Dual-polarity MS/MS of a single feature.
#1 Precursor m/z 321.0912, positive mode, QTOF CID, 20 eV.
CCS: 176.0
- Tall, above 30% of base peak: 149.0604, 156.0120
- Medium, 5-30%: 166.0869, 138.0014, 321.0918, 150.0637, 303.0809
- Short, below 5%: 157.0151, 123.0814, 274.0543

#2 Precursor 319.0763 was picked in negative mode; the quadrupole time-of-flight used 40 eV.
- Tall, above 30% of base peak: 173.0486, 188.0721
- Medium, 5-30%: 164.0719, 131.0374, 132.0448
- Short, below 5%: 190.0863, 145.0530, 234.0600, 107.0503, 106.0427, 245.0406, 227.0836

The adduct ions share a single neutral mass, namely 320.0839 from 321.0912 as [M+H]+, 320.0836 from 319.0763 as [M-H]-.
From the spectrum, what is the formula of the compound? C15H16N2O4S
What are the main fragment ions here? from the [M-H]- precursor, 190.0863 C11H12NO2-; 164.0719 C9H10NO2-; 145.0530 C9H7NO-; 132.0448 C8H6NO-; 131.0374 C8H5NO-
Deduced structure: Cc1ccc(C(=O)NCCc2nc(C(=O)O)cs2)cc1OC
